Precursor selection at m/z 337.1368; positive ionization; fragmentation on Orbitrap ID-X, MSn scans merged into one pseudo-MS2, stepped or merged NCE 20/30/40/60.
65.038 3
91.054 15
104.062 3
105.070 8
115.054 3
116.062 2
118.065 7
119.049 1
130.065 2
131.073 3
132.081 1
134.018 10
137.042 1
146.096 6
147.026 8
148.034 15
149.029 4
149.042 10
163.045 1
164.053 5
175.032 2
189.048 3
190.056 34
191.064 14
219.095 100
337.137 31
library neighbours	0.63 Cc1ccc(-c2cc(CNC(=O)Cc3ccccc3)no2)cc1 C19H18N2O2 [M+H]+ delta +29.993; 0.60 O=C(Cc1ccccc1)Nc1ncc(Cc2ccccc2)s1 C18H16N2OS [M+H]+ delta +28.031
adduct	[M+H]+
neutral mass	336.1296
candidate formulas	C20H20N2OS (-0.3 ppm), C19H22ClFO2 (+0.9 ppm), C22H21ClO (+4.3 ppm), C15H15F3N6 (-4.5 ppm); 31 CHNOPSFCl formulas within 5 ppm
formula	C20H20N2OS
fragments	219.095 C12H15N2S+, 190.056 C10H10N2S+, 91.054 C7H7+
rdbe	12
smiles	CCN(C(=O)Cc1ccccc1)c1nc(-c2ccc(C)cc2)cs1
